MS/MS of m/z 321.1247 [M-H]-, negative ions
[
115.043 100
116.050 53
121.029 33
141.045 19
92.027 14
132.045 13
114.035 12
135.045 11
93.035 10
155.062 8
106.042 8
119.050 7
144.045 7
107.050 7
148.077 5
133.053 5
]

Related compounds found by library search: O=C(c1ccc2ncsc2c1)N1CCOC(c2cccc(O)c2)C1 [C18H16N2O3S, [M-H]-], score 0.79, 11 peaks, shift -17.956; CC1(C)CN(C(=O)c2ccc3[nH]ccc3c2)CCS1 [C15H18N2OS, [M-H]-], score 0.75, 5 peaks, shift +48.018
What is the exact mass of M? 322.1317
Formula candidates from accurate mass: C19H18N2O3 (+0.7 ppm), C16H19FN2O4 (-2.8 ppm), C12H15FN8O2 (+5.5 ppm), C7H15F5N8O (+9.6 ppm); 50 CHNOPSFCl formulas within 10 ppm
Top-ranked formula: C19H18N2O3
What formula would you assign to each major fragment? 141.045 C9H5N2-, 135.045 C8H7O2-, 132.045 C8H6NO-, 121.029 C7H5O2-, 116.050 C8H6N-, 115.043 C8H5N-, 114.035 C8H4N-, 92.027 C6H4O-
Sum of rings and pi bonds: 12
Deduced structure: c1(O)cccc(C2CN(C(=O)c3cccc4[nH]ccc34)CCO2)c1
Instrument: Bruker timsTOF Pro 2
Which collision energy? 60 eV
CCS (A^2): 170.1
